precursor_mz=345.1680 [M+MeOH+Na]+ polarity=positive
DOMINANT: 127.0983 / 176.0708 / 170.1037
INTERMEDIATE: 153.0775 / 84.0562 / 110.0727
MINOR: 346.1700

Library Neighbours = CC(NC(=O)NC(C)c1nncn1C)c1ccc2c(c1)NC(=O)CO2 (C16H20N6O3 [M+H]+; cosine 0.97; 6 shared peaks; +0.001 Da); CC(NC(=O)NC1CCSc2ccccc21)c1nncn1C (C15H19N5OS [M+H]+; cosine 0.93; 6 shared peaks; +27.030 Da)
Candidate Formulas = C15H19FN4O (-5.9 ppm), C7H21ClF2N8 (-6.9 ppm), C18H23FS (+7.3 ppm); 20 CHNOPSFCl formulas within 10 ppm
Formula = C15H19FN4O
Fragments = 153.0775 C6H9N4O+, 127.0983 C5H11N4+, 84.0562 C3H6N3+
Rdbe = 8
Smiles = c1(F)ccc(C2CN(Cc3nncn3C)CCO2)cc1C
Instrument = Bruker timsTOF Pro 2
Collision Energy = 20 eV
Ccs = 172.3
